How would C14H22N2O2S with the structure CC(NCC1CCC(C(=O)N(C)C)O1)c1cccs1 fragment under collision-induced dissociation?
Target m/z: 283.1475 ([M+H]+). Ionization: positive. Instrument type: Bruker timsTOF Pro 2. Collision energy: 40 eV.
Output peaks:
67.054  0.035, 72.044  0.035, 77.039  0.078, 100.076  0.021, 111.027  1.000, 156.102  0.187
CCS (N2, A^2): 162.5
